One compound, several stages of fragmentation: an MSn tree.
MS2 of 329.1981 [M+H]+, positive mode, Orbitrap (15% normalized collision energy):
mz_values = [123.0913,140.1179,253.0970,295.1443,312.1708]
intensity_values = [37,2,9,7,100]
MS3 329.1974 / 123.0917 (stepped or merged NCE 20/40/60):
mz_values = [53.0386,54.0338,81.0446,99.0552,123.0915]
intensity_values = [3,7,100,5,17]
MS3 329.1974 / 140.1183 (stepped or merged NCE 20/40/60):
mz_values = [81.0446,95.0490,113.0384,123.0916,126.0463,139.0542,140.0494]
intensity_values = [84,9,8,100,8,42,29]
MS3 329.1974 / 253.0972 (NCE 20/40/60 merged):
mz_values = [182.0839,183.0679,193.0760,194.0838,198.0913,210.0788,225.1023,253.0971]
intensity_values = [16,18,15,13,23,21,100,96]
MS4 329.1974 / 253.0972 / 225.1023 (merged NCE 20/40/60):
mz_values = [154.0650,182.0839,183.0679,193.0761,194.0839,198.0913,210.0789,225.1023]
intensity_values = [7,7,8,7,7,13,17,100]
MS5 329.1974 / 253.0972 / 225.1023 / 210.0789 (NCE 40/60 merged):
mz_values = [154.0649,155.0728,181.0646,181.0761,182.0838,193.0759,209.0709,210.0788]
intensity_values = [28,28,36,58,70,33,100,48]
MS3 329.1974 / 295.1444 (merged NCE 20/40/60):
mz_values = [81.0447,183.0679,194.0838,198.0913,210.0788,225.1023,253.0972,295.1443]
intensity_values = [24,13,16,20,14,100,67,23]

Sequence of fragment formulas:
C18H25N4O2+, minus C11H14N2O2 gives C7H11N2+
C18H25N4O2+, minus C11H11NO2 gives C7H14N3+
C18H25N4O2+, minus C3H12N2 gives C15H13N2O2+, minus CO gives C14H13N2O+, minus CH3 gives C13H10N2O+
C18H25N4O2+, minus H6N2 gives C18H19N2O2+
formula: C18H24N4O2
smiles: COc1cccc2c1CCC2(N)C(=O)NCc1ccn(C(C)C)n1
